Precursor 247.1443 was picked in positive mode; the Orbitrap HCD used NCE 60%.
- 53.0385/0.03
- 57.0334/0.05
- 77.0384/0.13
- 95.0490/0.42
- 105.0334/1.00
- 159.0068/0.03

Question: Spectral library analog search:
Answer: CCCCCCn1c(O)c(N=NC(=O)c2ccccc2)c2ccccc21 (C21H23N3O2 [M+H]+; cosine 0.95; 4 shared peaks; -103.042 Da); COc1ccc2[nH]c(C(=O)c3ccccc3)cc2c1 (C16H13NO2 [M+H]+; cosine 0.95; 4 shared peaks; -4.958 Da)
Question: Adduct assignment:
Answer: [M+H]+
Question: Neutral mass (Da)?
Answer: 246.1368
Question: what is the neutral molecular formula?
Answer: C14H18N2O2
Question: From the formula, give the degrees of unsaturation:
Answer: 7
Question: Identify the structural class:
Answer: Benzenoids > Benzene and substituted derivatives > Benzoic acids and derivatives
Question: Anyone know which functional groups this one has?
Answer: amide; benzene ring; piperazine
Question: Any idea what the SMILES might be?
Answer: CCC(=O)N1CCN(C(=O)c2ccccc2)CC1
Question: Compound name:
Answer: Sunifiram
